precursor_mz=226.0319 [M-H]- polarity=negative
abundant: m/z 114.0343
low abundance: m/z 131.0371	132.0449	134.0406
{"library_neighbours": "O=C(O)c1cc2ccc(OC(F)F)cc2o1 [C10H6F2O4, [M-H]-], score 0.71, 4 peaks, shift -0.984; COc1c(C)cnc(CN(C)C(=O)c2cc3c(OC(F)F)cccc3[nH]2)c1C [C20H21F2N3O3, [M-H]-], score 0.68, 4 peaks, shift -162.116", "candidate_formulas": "C8H9F4NS (0.0 ppm), C10H7F2NO3 (-1.0 ppm), C13H6FNO2 (+4.1 ppm); 9 CHNOPSFCl formulas within 5 ppm", "formula": "C10H7F2NO3", "fragments": "131.0371 C8H5NO-; 114.0343 C8H4N-", "smiles": "O=C(O)c1cc2c(OC(F)F)cccc2[nH]1", "instrument": "Orbitrap ID-X", "collision_energy": "NCE 60"}
